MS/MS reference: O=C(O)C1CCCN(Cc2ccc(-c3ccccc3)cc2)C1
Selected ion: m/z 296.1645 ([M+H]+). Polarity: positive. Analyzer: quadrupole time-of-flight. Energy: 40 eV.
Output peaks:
# MID-SIZE PEAKS (5–30 %)
152.063 165.071
# BIG PEAKS (> 30 %)
167.086
